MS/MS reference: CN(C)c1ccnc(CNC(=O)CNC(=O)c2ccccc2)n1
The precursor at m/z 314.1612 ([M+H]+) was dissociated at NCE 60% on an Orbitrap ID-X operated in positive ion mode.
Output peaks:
44.0495 = 4 "C2H6N+" / 70.0651 = 4 / 77.0386 = 2 "C6H5+" / 93.0447 = 3 "C5H5N2+" / 95.0491 = 13 / 105.0335 = 100 "C7H5O+" / 124.0869 = 21 "C6H10N3+" / 136.0870 = 16 "C7H10N3+" / 137.0948 = 3 "C7H11N3+" / 151.0979 = 2 "C7H11N4+" / 153.1135 = 57 "C7H13N4+" / 154.0975 = 2 / 163.0979 = 9 "C8H11N4+" / 193.1086 = 4 "C9H13N4O+"
